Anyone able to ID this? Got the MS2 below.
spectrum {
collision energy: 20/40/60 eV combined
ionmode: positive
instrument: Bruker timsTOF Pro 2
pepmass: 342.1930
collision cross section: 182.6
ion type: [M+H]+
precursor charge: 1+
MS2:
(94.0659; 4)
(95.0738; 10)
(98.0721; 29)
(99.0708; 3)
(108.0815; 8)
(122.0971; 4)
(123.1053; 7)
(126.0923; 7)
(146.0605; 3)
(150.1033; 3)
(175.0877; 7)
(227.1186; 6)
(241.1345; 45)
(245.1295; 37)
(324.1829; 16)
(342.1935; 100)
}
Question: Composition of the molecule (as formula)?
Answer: C18H23N5O2
Question: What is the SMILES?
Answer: N#Cc1ccc(OCCN2CCCC(O)(Cc3nncn3C)C2)cc1
